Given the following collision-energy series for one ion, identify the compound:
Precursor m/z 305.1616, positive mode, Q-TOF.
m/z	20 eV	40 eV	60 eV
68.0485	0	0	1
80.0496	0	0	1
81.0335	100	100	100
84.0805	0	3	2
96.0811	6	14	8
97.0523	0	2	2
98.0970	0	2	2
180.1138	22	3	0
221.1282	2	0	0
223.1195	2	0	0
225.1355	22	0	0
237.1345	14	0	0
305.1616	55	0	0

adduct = [M+H]+
fragments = 237.1345 C11H17N4O2+, 225.1355 C10H17N4O2+, 180.1138 C9H14N3O+, 96.0811 C6H10N+, 81.0335 C5H5O+
formula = C15H20N4O3
smiles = Cc1noc(CN2CCCCC(NCc3ccco3)C2=O)n1
